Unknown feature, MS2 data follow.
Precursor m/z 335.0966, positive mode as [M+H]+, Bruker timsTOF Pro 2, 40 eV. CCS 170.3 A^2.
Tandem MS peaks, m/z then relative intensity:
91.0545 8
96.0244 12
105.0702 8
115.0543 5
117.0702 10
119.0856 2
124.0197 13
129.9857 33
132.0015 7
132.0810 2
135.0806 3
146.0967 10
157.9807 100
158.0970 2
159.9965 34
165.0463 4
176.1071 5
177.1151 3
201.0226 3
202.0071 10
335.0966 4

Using [M+H]+, the arithmetic 335.0966 - 1.0073 gives 334.0893 Da for M.
90 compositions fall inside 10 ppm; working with C17H16ClFN2O2 (+2.7 ppm; RDBE 10).
Going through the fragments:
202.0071 C8H6ClFNO2+, loss of C9H11N
159.9965 C6H4ClFNO+, loss of C11H13NO
157.9807 C6H2ClFNO+, loss of C11H15NO
146.0967 C10H12N+, loss of C7H5ClFNO2
129.9857 C5H2ClFN+, loss of C12H15NO2
124.0197 C6H3FNO+, loss of C11H14ClNO
117.0702 C9H9+, loss of C8H8ClFN2O2
96.0244 C5H3FN+, loss of C12H14ClNO2
91.0545 C7H7+, loss of C10H10ClFN2O2
Structure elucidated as CC1(c2ccccc2)CN(C(=O)c2cncc(F)c2Cl)CCO1; its formula is C17H16ClFN2O2.
